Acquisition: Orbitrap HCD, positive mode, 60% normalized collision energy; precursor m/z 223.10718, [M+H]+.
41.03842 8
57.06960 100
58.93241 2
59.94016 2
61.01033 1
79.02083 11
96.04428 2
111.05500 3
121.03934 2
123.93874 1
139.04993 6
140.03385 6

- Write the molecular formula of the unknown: C11H14N2O3
- Can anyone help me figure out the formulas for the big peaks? 139.04993 C6H7N2O2+; 57.06960 C4H9+; 41.03842 C3H5+
- Which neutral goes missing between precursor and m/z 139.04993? C5H8O
- Any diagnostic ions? 57.06960 = butyl cation
- Suggested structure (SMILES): CC(C)(C)C(=O)Nc1ccc(C(=O)O)cn1
- Any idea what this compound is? 6-(2,2-Dimethyl-propionylamino)-nicotinic acid
